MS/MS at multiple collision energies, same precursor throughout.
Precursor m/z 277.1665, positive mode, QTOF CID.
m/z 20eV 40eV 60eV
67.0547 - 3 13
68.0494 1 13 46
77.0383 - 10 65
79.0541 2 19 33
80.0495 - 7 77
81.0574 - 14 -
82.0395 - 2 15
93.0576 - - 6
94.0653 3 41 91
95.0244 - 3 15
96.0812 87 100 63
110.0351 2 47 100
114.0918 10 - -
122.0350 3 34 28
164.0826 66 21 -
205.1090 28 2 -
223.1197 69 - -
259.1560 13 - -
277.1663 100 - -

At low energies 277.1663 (C14H21N4O2+) dominates the spectrum; 110.0351 (C4H4N3O+) does so at high energies.
Q: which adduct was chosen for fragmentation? [M+H]+. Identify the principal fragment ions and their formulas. 259.1560 C14H19N4O+, 223.1197 C10H15N4O2+, 205.1090 C10H13N4O+, 164.0826 C8H10N3O+, 122.0350 C5H4N3O+, 114.0918 C6H12NO+, 110.0351 C4H4N3O+, 96.0812 C6H10N+. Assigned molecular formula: C14H20N4O2. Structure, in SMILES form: n1(CC2CC2)cc(NC(=O)N2CC(O)C3(CC3)C2)cn1.
